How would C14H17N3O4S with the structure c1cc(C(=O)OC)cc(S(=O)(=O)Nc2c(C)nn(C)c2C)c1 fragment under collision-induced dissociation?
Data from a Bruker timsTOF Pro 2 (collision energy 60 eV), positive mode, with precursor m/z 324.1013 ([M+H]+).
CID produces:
Peak m/z	abundance (%)
69.0451	2
80.0496	6
83.0604	18
84.0679	12
97.0760	6
104.0260	4
107.0604	34
110.0716	26
124.0873	100
